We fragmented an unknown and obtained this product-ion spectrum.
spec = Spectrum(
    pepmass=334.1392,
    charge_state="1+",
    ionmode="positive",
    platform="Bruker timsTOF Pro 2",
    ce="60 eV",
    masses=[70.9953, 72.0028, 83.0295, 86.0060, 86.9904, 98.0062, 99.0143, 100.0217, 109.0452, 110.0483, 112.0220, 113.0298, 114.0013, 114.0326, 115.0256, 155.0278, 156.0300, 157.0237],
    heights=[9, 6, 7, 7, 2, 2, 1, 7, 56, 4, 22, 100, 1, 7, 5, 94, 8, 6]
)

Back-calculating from [M+H]+, 334.1392 - 1.0073 yields a neutral mass of 333.1319 Da.
53 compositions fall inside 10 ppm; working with C17H20FN3OS (+2.4 ppm; RDBE 9).
Fragment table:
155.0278 C6H7N2OS+, loss of C11H14FN
113.0298 C5H7NS+, loss of C12H14FN2O
112.0220 C5H6NS+, loss of C12H15FN2O
109.0452 C7H6F+, loss of C10H15N3OS; fluorobenzyl
100.0217 C4H6NS+, loss of C13H15FN2O
86.0060 C3H4NS+, loss of C14H17FN2O
Give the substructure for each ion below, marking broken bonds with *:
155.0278 *C(=O)NCc1cnc(C)s1
113.0298 *Cc1cnc(C)s1
112.0220 *Cc1cnc(C)s1
109.0452 *Cc1ccccc1F
These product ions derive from Cc1ncc(CNC(=O)N(Cc2ccccc2F)C2CCC2)s1, molecular formula C17H20FN3OS.
